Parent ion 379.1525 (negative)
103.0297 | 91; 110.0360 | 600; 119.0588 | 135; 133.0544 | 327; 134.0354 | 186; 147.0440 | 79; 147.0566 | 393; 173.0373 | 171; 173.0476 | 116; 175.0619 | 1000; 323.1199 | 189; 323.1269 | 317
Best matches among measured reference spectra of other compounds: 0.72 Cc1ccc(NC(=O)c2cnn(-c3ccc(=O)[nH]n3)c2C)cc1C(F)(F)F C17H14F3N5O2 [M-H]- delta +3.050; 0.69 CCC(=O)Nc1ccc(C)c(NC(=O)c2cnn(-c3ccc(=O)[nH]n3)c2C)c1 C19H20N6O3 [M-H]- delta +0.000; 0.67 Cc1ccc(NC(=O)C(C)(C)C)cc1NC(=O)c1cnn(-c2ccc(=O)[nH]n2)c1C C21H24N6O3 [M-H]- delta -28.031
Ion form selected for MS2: [M-H]-
Which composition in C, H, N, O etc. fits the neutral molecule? C19H20N6O3
Which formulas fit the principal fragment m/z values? 323.1269 C16H15N6O2-, 175.0619 C8H7N4O-, 147.0566 C8H7N2O-
From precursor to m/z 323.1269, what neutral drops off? C3H4O
Compound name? 5-methyl-N-(3-methyl-4-propanamidophenyl)-1-(6-oxo-1,6-dihydropyridazin-3-yl)-1H-pyrazole-4-carboxamide
Annotated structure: CCC(=O)Nc1ccc(NC(=O)c2cnn(-c3ccc(=O)[nH]n3)c2C)cc1C
MS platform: Bruker timsTOF Pro 2
Which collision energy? 40 eV
Collision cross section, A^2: 197.5
